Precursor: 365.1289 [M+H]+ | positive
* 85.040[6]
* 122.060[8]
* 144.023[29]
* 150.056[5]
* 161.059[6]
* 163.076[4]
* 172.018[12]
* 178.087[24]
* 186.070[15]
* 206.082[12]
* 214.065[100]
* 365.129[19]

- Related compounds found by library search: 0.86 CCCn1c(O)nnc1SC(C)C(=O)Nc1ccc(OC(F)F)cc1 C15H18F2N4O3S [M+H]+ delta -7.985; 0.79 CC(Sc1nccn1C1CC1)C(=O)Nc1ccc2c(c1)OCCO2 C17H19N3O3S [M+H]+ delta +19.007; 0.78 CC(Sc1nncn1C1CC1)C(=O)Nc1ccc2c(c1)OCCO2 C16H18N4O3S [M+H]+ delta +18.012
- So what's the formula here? C16H20N4O4S
- Interpreted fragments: 186.070 C7H12N3OS+; 178.087 C10H12NO2+; 144.023 C4H6N3OS+
- What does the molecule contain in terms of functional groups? amide; thioether; benzene ring
- Compound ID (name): N-(2,3-dihydro-1,4-benzodioxin-6-yl)-2-[(5-hydroxy-4-propyl-4H-1,2,4-triazol-3-yl)sulfanyl]propanamide
- Structure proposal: CCCn1c(O)nnc1SC(C)C(=O)Nc1ccc2c(c1)OCCO2
- Instrument: Bruker timsTOF Pro 2
- Which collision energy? 20/40/60 eV combined
- CCS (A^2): 189.2
